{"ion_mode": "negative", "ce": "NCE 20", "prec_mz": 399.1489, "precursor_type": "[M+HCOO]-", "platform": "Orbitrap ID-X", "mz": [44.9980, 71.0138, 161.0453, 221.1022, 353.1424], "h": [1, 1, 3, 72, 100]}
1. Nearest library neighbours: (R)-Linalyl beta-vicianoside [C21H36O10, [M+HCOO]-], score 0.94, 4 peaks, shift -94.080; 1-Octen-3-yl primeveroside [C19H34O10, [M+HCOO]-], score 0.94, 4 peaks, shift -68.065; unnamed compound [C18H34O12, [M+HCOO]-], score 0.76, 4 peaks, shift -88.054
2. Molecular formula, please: C14H26O10
3. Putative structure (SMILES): C1(O)C(O)COC(OC2C(OCCC)OC(CO)C(O)C2O)C1O
